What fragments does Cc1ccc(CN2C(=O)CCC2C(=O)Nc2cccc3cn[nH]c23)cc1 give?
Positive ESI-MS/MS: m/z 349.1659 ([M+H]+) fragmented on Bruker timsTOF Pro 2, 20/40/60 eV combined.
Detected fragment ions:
77.0395 6 C6H5+
79.0554 6 C6H7+
103.0554 5 C8H7+
105.0710 100 C8H9+
146.0725 4 C8H8N3+
188.1080 9 C12H14NO+
238.1346 3
245.1042 2 C12H13N4O2+
349.1664 12 C20H21N4O2+
CCS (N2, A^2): 180.8
